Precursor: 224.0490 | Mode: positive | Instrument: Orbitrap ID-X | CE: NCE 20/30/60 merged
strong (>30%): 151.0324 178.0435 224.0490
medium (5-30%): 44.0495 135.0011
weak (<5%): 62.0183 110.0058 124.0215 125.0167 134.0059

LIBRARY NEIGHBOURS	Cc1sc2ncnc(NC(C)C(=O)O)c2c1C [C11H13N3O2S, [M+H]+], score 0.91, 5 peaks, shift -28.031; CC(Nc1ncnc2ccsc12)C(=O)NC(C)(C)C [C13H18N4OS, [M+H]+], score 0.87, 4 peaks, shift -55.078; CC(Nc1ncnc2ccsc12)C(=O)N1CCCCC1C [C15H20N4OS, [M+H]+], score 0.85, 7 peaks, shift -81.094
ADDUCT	[M+H]+
FORMULA	C9H9N3O2S
FRAGMENTS	178.0435 C8H8N3S+; 135.0011 C6H3N2S+; 44.0495 C2H6N+
GROUPS	carboxylic acid; thiophene; pyrimidine
SMILES	CC(Nc1ncnc2sccc12)C(=O)O
